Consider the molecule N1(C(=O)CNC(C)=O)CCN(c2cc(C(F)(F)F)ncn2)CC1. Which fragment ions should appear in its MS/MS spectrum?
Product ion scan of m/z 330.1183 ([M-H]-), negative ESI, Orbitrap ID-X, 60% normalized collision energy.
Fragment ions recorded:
TALL (30-100%): 82.9954, 99.0557 [C4H7N2O-], 110.0063, 111.0141, 138.0010, 162.0275, 205.0692
MEDIUM (5-30%): 129.0262
